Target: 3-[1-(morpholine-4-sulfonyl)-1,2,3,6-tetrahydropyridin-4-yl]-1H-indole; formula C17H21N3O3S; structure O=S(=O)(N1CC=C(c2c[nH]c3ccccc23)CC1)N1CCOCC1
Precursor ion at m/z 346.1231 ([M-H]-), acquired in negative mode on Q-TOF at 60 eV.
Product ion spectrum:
strong (>30%): 168.082 [C12H10N-] 153.059 140.051 [C10H6N-]
medium (5-30%): 166.067 [C12H8N-] 116.052 [C8H6N-]
weak (<5%): 142.067 [C10H8N-]
CCS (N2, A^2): 179.9
